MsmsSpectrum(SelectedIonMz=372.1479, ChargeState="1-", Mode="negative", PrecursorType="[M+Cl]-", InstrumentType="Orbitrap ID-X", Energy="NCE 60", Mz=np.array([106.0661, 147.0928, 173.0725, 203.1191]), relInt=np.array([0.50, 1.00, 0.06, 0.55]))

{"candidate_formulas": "C20H23N3O2 (-1.6 ppm), C11H25FN7O2P (-1.9 ppm), C15H23F4N3O (+2.3 ppm); 16 CHNOPSFCl formulas within 5 ppm", "formula": "C20H23N3O2", "fragments": "203.1191 C12H15N2O-; 147.0928 C9H11N2-; 106.0661 C7H8N-", "smiles": "CCC(=O)N1CCCc2ccc(NC(=O)Nc3cccc(C)c3)cc21"}
